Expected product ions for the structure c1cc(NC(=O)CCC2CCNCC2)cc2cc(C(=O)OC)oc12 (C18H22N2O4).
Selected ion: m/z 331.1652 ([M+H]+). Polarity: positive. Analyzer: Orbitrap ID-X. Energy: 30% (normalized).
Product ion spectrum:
> 82.0650=3
> 95.0854=4
> 96.0807=3
> 122.0964=20
> 140.1070=100
> 192.0656=7
> 331.1656=8
